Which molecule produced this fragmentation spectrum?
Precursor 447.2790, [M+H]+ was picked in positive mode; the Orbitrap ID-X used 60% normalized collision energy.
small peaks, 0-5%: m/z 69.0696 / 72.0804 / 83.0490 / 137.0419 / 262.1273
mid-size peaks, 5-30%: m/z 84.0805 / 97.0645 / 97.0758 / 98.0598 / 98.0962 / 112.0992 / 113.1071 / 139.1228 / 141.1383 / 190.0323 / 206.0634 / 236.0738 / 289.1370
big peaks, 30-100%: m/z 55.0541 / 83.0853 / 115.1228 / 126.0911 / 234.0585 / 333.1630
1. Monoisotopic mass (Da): 446.2715
2. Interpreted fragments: 234.0585 C12H12NO2S+, 126.0911 C7H12NO+, 115.1228 C6H15N2+, 83.0853 C6H11+, 55.0541 C4H7+
3. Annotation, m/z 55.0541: C4H7+
4. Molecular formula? C24H38N4O2S
5. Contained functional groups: amide; tertiary amine; piperidine; piperazine; thiophene
6. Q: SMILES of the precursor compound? CCN1CCN(CCNC(=O)C2CCc3sc(C(=O)N4CCC(C)CC4)cc3C2)CC1
